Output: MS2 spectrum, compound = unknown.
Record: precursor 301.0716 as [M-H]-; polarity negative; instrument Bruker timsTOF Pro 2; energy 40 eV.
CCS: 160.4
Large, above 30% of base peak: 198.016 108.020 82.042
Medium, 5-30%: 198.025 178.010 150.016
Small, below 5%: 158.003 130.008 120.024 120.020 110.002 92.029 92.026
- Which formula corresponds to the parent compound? C12H10F4N4O
- Canonical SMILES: O=C(Nc1cc[nH]n1)NC(c1ccc(F)cc1)C(F)(F)F
